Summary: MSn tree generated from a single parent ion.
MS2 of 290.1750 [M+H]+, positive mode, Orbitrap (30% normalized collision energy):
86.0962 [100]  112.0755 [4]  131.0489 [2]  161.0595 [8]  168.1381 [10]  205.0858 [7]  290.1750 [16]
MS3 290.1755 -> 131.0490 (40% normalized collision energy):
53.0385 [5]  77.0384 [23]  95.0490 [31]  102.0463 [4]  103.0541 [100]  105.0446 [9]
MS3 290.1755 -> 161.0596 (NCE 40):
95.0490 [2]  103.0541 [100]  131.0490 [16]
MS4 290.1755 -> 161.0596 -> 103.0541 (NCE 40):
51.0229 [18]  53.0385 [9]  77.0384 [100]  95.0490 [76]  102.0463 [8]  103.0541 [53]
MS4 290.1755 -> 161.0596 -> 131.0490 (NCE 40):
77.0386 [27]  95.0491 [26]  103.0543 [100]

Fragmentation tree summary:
C17H24NO3+ -(C8H17NO2)-> C9H7O+
C17H24NO3+ -(C7H15NO)-> C10H9O2+ -(C2H2O2)-> C8H7+
C17H24NO3+ -(C7H15NO)-> C10H9O2+ -(CH2O)-> C9H7O+
formula: C17H23NO3
class: Organoheterocyclic compounds / Benzodioxoles
smiles: C(CCCC(=O)N1CCCCC1)c1ccc2c(c1)OCO2
name: Tetrahydropiperine
